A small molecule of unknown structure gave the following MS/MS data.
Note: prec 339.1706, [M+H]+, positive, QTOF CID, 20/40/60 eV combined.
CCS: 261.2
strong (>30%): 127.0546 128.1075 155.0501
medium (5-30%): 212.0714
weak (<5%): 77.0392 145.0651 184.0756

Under [M+H]+, neutral M equals 339.1706 - 1.0073 = 338.1633 Da.
Note: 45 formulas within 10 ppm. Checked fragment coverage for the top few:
C20H22N2O3 +0.8 ppm, 100%
C13H22N8OS -1.2 ppm, 100%
C14H23N6O2P +3.9 ppm, 93%
C13H19FN8O2 +5.4 ppm, 93%
C16H18N8O +8.8 ppm, 93%
Parsimony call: C20H22N2O3 (+0.8 ppm, RDBE 11) beats C13H22N8OS, which covers the fragments equally but needs more heteroatom kinds.
What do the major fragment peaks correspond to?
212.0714 C13H10NO2+, loss of C7H13NO
155.0501 C11H7O+, loss of C9H16N2O2
128.1075 C7H14NO+, loss of C13H9NO2
127.0546 C10H7+, loss of C10H16N2O3
Fragments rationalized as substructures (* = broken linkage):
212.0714 *C(=O)CNC(=O)c1ccc2ccccc2c1
155.0501 *C(=O)c1ccc2ccccc2c1
128.1075 *N1CCOCC12CCC2
127.0546 *c1ccc2ccccc2c1
The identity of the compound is O=C(NCC(=O)N1CCOCC12CCC2)c1ccc2ccccc2c1, formula C20H22N2O3.
